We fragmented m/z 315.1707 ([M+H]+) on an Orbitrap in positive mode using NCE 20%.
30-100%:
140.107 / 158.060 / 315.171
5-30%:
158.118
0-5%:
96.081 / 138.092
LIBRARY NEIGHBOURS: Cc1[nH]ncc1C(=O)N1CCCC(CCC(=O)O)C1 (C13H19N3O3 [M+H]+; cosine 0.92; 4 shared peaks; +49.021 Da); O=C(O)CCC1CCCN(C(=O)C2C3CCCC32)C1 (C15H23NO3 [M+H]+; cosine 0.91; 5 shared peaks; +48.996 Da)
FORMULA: C18H22N2O3
FRAGMENTS: 158.118 C8H16NO2+; 158.060 C10H8NO+; 140.107 C8H14NO+
SMILES: Cc1[nH]c2ccccc2c1C(=O)N1CCCC(CCC(=O)O)C1
